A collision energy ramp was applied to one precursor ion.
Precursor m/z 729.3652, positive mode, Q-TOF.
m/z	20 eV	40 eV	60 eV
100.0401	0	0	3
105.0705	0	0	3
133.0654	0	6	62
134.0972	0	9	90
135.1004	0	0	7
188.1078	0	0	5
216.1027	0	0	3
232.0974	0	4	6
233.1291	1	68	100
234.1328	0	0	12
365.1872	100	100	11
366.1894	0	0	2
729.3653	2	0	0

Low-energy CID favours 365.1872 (C22H25N2O3+), whereas high-energy CID favours 233.1291 (C13H17N2O2+).
{"adduct": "[2M+H]+", "formula": "C22H24N2O3", "smiles": "Cc1cccc(N2CC(C(=O)NC3c4ccccc4CC3O)CC2=O)c1C"}
